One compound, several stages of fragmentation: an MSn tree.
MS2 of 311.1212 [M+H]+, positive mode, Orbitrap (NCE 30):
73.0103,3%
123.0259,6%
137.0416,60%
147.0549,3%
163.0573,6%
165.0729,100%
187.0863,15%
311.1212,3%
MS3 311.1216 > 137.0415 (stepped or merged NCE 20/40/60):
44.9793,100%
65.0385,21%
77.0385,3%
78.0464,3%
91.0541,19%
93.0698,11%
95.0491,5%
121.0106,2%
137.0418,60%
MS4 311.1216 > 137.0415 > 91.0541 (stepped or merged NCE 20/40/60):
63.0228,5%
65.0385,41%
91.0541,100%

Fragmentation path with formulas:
C18H19N2OS+ -(C10H10N2O)-> C8H9S+ -(CH2S)-> C7H7+
1. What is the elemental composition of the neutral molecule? C18H18N2OS
2. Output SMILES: C(CCn1cnc2ccccc2c1=O)Sc1ccc(C)cc1
